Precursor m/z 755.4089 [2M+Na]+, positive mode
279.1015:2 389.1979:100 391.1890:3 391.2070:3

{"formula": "C18H30N4O2S", "precursor_ion": "C36H60N8NaO4S2+", "fragments": "389.1979 C18H30N4NaO2S+", "instrument": "Bruker timsTOF Pro 2", "collision_energy": "40 eV", "ccs": "281.9"}
